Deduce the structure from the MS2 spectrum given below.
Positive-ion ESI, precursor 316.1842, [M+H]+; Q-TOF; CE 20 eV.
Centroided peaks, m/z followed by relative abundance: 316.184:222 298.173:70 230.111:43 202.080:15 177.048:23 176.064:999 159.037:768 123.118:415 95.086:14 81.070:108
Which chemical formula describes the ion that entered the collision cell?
C15H24F2N3O2+
Note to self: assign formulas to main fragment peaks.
298.173 C15H22F2N3O+; 176.064 C6H8F2N3O+; 159.037 C6H5F2N2O+; 123.118 C9H15+; 81.070 C6H9+
Formula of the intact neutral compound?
C15H23F2N3O2
Which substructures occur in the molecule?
amide; alcohol; pyrazole
SMILES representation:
n1(C(F)F)nc(C(=O)NC(C(C)C)C2(CO)CCC2)cc1C
What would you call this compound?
1-(difluoromethyl)-N-{1-[1-(hydroxymethyl)cyclobutyl]-2-methylpropyl}-5-methyl-1H-pyrazole-3-carboxamide
